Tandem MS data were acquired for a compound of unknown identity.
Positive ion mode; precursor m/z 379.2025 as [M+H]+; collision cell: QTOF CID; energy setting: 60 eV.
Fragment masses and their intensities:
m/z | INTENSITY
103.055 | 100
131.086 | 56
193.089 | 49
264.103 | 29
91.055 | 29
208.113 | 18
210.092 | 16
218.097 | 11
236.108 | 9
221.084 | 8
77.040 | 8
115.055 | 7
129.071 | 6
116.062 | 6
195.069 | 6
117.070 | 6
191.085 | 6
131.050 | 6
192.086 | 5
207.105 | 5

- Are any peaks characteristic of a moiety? 77.040 = phenyl
- Formula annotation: C23H26N2O3
- How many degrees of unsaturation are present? 12
- Please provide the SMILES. Cc1ccc(C(=O)N2CCOCC2)cc1NC(=O)C1(c2ccccc2)CCC1
